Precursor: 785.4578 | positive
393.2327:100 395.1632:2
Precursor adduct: [2M+H]+. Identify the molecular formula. C20H32N4O2S. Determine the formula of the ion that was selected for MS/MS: C40H65N8O4S2+. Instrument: Bruker timsTOF Pro 2. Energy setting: 20 eV. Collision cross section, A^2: 278.7.
